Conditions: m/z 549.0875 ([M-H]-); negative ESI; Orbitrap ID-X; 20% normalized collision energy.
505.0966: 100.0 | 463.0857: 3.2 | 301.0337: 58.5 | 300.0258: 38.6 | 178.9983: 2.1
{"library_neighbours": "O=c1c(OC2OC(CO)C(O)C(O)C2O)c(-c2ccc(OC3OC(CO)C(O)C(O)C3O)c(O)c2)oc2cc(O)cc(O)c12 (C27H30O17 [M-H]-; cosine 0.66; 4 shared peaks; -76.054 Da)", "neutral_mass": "550.0959", "candidate_formulas": "C17H25Cl2N10O3PS (+0.2 ppm), C32H14F4N2O3 (+1.3 ppm), C24H22O15 (-2.0 ppm), C21H21F2N8O2PS2 (+2.4 ppm); 398 CHNOPSFCl formulas within 5 ppm", "formula": "C24H22O15", "rdbe": "14", "name": "Quercetin 3-O-malonylglucoside", "smiles": "Oc1cc(O)cc2oc(-c3ccc(O)c(O)c3)c(OC3OC(COC(=O)CC(=O)O)C(O)C(O)C3O)c(=O)c12", "reported_from": "Morus alba"}
